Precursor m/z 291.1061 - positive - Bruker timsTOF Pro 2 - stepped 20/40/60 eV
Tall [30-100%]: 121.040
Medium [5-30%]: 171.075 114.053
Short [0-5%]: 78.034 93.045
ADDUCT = [M+H]+
NEUTRAL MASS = 290.0991
FRAGMENTS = 171.075 C5H10F3N2O+, 121.040 C6H5N2O+, 114.053 C3H7F3N+
FORMULA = C11H13F3N4O2
RDBE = 6
SMILES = CN(CC(F)(F)F)C(=O)CNC(=O)Nc1cccnc1
